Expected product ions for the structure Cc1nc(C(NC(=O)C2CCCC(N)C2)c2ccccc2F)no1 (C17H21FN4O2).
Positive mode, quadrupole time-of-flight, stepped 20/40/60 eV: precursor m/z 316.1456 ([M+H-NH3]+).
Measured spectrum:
peak 81.0706 27 = C6H9+
peak 120.0380 26
peak 124.0564 13 = C7H7FN+
peak 149.0521 39 = C8H6FN2+
peak 150.0373 41 = C8H5FNO+
peak 191.0626 100 = C10H8FN2O+
peak 208.0888 22 = C10H11FN3O+
peak 316.1459 68 = C17H19FN3O2+
CCS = 171.2
